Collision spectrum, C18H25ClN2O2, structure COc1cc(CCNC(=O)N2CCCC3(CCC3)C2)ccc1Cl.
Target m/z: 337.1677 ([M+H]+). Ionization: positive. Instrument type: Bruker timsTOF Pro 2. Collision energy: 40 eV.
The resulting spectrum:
> 30 %:
67.055 / 81.071 / 109.102 / 124.113 / 134.097 / 152.108 / 169.042
5–30 %:
79.055 / 86.061 / 96.082 / 107.086 / 126.129
